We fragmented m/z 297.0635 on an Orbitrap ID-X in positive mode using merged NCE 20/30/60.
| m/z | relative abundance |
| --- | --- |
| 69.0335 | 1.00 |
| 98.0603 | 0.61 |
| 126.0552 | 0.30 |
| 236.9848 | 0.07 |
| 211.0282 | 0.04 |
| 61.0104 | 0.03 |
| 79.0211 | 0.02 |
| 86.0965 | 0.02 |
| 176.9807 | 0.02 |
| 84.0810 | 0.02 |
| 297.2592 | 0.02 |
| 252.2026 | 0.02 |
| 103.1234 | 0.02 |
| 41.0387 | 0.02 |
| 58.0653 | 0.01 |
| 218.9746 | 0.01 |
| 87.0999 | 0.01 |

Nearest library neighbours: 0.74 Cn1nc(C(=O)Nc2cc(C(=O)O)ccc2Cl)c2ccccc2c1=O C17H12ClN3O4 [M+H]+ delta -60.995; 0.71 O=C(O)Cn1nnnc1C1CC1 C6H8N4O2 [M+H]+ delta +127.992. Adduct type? [M+H]+. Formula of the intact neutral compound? C13H13ClN2O4. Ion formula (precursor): C13H14ClN2O4+. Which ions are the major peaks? 126.0552 C6H8NO2+; 98.0603 C5H8NO+; 69.0335 C4H5O+. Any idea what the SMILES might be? C(=O)(CNC(=O)C1CC1)Nc1ccc(Cl)c(C(=O)O)c1.
